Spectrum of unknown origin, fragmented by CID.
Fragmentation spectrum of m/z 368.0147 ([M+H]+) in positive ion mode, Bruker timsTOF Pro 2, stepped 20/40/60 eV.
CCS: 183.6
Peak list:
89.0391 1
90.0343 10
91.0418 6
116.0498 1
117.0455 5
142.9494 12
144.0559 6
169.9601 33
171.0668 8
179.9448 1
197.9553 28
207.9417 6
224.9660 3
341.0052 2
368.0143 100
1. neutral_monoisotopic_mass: 367.0069
2. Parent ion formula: C16H11BrN5O+
3. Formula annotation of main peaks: 207.9417 C8H3BrNO+, 144.0559 C8H6N3+, 117.0455 C7H5N2+
4. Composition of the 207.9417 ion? C8H3BrNO+
5. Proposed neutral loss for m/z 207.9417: C8H8N4
6. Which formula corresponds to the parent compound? C16H10BrN5O
7. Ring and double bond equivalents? 14
8. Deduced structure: Brc1ccc2ncnc(Oc3ccc(-n4cncn4)cc3)c2c1
9. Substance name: 6-bromo-4-[4-(1H-1,2,4-triazol-1-yl)phenoxy]quinazoline
